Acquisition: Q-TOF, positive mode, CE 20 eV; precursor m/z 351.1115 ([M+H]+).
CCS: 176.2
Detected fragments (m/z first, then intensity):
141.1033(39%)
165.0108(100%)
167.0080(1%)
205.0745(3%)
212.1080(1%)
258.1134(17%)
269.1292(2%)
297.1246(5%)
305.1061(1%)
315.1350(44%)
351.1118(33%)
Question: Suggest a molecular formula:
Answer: C17H19ClN2O4
Question: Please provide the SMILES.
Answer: CNC(=O)C1CCC(C(=O)O)N(Cc2c(Cl)oc3ccccc23)C1
Question: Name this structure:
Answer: (2S,5S)-1-[(2-chloro-1-benzofuran-3-yl)methyl]-5-(methylcarbamoyl)piperidine-2-carboxylic acid
